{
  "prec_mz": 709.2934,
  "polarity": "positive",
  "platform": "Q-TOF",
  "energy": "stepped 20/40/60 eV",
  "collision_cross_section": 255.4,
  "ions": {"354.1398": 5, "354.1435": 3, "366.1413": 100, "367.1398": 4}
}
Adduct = [2M+Na]+
Formula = C16H20F3N3O2
Precursor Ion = C32H40F6N6NaO4+
